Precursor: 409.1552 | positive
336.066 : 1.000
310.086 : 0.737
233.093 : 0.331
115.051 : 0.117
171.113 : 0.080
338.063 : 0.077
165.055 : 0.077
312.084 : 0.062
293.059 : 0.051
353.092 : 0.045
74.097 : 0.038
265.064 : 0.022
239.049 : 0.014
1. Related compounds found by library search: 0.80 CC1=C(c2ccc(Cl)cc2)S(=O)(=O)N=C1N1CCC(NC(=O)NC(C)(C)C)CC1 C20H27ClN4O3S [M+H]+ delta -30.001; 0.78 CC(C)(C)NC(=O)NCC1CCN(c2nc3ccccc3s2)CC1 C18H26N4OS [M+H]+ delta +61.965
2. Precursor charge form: [M+H]+
3. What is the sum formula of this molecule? C18H24N4O5S
4. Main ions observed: 336.066 C14H14N3O5S+; 310.086 C13H16N3O4S+; 293.059 C13H13N2O4S+; 171.113 C8H15N2O2+; 115.051 C4H7N2O2+
5. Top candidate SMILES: COc1cc(OC)cc(-c2nnc(SC(C)C(=O)NC(=O)NC(C)(C)C)o2)c1
6. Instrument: Bruker timsTOF Pro 2
7. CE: 20 eV
8. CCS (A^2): 205.7
